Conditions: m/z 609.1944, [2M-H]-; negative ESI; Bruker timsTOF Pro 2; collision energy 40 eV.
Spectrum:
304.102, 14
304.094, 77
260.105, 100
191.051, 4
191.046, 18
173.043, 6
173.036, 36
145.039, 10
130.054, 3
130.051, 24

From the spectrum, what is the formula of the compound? C14H15N3O5. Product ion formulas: 304.094 C14H14N3O5-, 260.105 C13H14N3O3-, 173.036 C9H5N2O2-, 145.039 C8H5N2O-, 130.051 C5H8NO3-. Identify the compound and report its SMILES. O=C(O)C1COCCN1C(=O)Cn1c(=O)[nH]c2ccccc21.
